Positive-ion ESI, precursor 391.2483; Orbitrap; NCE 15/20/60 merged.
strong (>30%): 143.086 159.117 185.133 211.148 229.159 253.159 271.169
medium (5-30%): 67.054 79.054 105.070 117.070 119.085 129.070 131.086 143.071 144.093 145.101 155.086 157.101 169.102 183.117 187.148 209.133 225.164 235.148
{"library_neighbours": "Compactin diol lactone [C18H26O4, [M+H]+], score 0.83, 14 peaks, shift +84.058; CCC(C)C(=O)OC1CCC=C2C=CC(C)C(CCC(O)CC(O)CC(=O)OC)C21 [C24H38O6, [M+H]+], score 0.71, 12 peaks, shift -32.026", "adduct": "[M+H-H2O]+", "candidate_formulas": "C19H33ClN8 (-0.2 ppm), C16H36N6O4S (-0.7 ppm), C23H36O6 (+1.0 ppm); 27 CHNOPSFCl formulas within 5 ppm", "formula": "C23H36O6", "precursor_ion": "C23H35O5+", "class": "Hydroxy acids and derivatives / Medium-chain hydroxy acids and derivatives", "np_class": "Polyketides > Cyclic polyketides > Monacolins and Monacolin derivatives", "groups": "carboxylic acid; ester; alcohol", "smiles": "CCC(C)C(=O)OC1CCC=C2C=CC(C)C(CCC(O)CC(O)CC(=O)O)C21", "name": "Mevinic acid", "main_genus": "Penicillium"}
